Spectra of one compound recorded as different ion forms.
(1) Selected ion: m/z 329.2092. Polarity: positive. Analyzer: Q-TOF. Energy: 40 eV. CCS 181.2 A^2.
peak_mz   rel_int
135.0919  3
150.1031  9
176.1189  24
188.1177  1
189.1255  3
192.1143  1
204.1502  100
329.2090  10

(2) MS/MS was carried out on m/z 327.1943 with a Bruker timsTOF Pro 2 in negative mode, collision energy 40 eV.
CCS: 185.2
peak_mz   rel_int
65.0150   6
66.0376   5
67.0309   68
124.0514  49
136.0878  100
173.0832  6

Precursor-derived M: 328.2019 from 329.2092 as [M+H]+, 328.2016 from 327.1943 as [M-H]-.
- Top-ranked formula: C17H24N6O
- Assign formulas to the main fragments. from the [M+H]+ precursor, 204.1502 C12H18N3+; 176.1189 C10H14N3+; 150.1031 C8H12N3+; 135.0919 C8H11N2+
- Name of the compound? N-methyl-1-{1-[2-(propan-2-yl)pyrimidin-4-yl]piperidin-3-yl}-1H-pyrazole-3-carboxamide
- Can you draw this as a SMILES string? C1CCN(c2ccnc(C(C)C)n2)CC1n1ccc(C(=O)NC)n1
